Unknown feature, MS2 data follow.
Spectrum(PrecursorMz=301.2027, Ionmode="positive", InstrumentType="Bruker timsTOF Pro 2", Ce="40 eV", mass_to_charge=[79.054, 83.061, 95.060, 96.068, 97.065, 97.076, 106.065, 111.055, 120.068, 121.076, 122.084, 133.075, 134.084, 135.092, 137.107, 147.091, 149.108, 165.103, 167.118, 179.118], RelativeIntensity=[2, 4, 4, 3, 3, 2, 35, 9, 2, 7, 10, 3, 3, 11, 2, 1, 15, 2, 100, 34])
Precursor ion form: [M+H]+. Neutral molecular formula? C17H24N4O. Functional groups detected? secondary amine; pyridine; imidazole. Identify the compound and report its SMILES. Cn1ccnc1C1OCCCC1CNCCc1cccnc1. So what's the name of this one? {[(2R,3S)-2-(1-methyl-1H-imidazol-2-yl)oxan-3-yl]methyl}[2-(pyridin-3-yl)ethyl]amine.
